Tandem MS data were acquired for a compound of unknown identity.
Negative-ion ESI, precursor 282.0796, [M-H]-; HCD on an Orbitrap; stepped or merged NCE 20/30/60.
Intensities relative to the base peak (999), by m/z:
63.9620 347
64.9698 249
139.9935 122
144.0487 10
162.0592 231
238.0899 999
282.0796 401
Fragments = 238.0899 C12H16NO2S-, 64.9698 HO2S-, 63.9620 O2S-
Neutral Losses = CO2 (carbon dioxide) to 238.0899
Formula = C13H17NO4S
Rdbe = 6
Class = Benzenesulfonamides
Smiles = O=C(O)c1ccc(S(=O)(=O)NC2CCCCC2)cc1
